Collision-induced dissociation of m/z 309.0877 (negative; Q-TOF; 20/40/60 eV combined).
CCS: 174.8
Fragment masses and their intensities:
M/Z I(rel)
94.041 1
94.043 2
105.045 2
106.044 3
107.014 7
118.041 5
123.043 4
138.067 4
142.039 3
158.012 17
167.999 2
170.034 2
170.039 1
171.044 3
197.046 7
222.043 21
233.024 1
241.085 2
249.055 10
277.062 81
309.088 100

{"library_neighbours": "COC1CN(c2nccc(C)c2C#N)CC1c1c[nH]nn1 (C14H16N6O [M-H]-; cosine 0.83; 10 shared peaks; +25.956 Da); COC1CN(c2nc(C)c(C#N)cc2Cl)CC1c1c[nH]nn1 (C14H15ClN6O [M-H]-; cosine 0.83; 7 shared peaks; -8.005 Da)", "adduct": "[M-H]-", "formula": "C12H15ClN6O2", "fragments": "277.062 C11H10ClN6O-; 222.043 C10H9ClN3O-; 158.012 C5H5ClN3O-; 138.067 C6H8N3O-; 118.041 C6H4N3-", "smiles": "COc1ncc(Cl)c(N2CC(OC)C(c3c[nH]nn3)C2)n1"}
